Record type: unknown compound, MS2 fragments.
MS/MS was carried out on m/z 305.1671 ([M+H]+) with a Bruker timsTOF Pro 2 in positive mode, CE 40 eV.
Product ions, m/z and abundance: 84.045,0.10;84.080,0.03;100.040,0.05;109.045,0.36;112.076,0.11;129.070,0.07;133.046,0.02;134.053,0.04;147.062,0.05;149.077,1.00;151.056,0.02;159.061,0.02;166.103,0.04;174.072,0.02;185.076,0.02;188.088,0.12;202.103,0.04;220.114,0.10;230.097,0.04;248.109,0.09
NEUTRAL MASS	304.1587
PRECURSOR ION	C17H22FN2O2+
FRAGMENTS	248.109 C14H15FNO2+; 220.114 C13H15FNO+; 188.088 C12H11FN+; 149.077 C10H10F+; 129.070 C10H9+; 112.076 C6H10NO+; 109.045 C7H6F+; 84.045 C4H6NO+
DIAGNOSTIC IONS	109.045 = fluorobenzyl
FORMULA	C17H21FN2O2
RDBE	8
GROUPS	amide; lactam; benzene ring; pyrrolidine; aryl fluoride
SMILES	CCN1CC(C(=O)N2CCCC2c2cccc(F)c2)CC1=O
